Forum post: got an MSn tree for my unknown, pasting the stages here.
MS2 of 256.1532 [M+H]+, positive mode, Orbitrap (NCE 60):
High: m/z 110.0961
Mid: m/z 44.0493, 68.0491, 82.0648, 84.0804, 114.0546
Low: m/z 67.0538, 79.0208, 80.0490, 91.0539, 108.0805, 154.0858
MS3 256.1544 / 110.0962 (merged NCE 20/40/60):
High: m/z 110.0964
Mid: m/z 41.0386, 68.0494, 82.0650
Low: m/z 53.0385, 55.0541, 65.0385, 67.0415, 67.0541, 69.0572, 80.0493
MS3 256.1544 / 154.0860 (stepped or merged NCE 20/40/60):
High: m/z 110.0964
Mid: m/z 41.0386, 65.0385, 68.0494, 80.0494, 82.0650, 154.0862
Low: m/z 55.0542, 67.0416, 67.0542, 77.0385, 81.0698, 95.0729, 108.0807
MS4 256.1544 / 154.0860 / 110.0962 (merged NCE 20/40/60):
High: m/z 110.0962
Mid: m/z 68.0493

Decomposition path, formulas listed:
C13H22NO4+, minus C6H10O4 gives C7H12N+
C13H22NO4+, minus C5H10O2 gives C8H12NO2+, minus CO2 gives C7H12N+
Provide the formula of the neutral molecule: C13H21NO4. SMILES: C(=C)CC1(C(=O)O)CCCN1C(=O)OC(C)(C)C.
